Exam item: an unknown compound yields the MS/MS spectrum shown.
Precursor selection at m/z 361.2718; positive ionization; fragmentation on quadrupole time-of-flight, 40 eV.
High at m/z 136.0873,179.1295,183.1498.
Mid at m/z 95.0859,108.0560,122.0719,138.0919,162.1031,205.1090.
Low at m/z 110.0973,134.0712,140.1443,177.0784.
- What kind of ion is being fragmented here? [M+H]+
- Monoisotopic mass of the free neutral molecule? 360.2638
- Product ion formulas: 183.1498 C10H19N2O+, 179.1295 C9H15N4+, 136.0873 C7H10N3+
- What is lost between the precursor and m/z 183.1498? C9H14N4
- Based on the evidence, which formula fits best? C19H32N6O
- Write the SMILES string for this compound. CN(C)CC1CCC(NC(=O)N2CCCN(c3cccnn3)CC2)CC1
